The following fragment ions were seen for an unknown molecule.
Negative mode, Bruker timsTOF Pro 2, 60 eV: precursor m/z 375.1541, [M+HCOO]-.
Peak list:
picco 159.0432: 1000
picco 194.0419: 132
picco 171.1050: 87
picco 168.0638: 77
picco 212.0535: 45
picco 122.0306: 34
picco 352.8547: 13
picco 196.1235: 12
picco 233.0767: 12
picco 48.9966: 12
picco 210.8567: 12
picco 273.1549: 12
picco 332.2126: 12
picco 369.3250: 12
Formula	C16H21F3N2O2
Name	3-{[2-methyl-4-(trifluoromethyl)phenyl]methyl}-1-[(1r,4r)-4-hydroxycyclohexyl]urea
Smiles	Cc1cc(C(F)(F)F)ccc1CNC(=O)NC1CCC(O)CC1
